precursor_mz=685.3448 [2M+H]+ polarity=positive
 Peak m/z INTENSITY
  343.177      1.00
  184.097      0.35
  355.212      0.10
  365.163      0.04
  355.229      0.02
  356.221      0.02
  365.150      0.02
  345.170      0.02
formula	C18H22N4O3
groups	amide; lactam; methoxy; benzene ring; pyrazole
smiles	COC1CCCCN(CC(=O)Nc2c[nH]nc2-c2ccccc2)C1=O
instrument	Bruker timsTOF Pro 2
collision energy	20 eV
ccs	255.7
